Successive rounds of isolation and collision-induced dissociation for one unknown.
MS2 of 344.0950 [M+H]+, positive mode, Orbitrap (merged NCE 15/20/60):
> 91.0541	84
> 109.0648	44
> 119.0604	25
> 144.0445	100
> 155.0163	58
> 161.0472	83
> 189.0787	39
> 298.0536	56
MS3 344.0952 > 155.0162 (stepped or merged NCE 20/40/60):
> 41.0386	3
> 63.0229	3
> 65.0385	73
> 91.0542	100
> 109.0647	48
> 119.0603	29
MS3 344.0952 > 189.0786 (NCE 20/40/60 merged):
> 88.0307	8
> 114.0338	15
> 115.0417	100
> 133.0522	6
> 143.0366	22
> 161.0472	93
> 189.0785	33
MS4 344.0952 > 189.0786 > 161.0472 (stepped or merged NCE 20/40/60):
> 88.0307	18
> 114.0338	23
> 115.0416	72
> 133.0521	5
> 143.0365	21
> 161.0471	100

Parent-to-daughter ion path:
C18H18NO4S+ -(C11H11NO2)-> C7H7O2S+
C18H18NO4S+ -(C7H7O2S)-> C11H11NO2+ -(C2H4)-> C9H7NO2+
What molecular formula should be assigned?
C18H17NO4S
What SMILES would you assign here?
CCOC(=O)c1cc2ccccc2n1S(=O)(=O)c1ccc(C)cc1
Identify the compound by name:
NOD-IN-1
